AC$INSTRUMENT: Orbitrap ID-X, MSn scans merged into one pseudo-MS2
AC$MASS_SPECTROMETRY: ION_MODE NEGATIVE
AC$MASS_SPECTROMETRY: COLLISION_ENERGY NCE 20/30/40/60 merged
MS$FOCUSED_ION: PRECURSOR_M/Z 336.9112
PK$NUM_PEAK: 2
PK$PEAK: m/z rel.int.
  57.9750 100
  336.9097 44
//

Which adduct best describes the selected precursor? [M-H]-. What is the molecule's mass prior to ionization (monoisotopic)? 337.9183. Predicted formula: C12H7BrN2OS2. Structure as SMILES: O=c1[nH]c(=S)[nH]c2scc(-c3ccc(Br)cc3)c12.
